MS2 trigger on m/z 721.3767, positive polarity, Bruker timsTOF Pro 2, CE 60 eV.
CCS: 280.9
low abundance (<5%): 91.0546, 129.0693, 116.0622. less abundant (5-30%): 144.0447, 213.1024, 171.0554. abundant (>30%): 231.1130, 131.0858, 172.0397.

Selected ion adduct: [2M+H]+
Molecule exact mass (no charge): 360.1838
Suggest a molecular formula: C23H24N2O2
Diagnostic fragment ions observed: 91.0546 = benzyl/tropylium
What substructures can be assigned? amide; benzene ring; pyridine
What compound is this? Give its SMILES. CCCN(C(=O)c1cc2ccccc2c(=O)[nH]1)C1CCc2ccccc2C1
What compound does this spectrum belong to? 1-oxo-N-propyl-N-(1,2,3,4-tetrahydronaphthalen-2-yl)-1,2-dihydroisoquinoline-3-carboxamide
